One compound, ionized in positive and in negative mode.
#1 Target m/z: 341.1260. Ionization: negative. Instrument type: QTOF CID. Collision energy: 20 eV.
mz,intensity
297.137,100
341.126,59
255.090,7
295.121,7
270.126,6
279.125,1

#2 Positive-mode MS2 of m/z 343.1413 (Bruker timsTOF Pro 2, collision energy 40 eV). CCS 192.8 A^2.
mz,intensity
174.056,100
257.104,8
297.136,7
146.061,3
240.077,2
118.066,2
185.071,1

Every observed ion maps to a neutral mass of 342.1333 from 341.1260 as [M-H]-; 342.1340 from 343.1413 as [M+H]+.
Give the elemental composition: C17H18N4O4. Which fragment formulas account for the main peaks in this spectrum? from the [M-H]- precursor, 297.137 C16H17N4O2-; 295.121 C16H15N4O2-; 270.126 C15H16N3O2-; 255.090 C13H11N4O2-. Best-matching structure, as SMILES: CC(C)(C(=O)O)n1cc(NC(=O)c2ccc3c(c2)CCC(=O)N3)cn1. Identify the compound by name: 2-methyl-2-[4-(2-oxo-1,2,3,4-tetrahydroquinoline-6-amido)-1H-pyrazol-1-yl]propanoic acid.
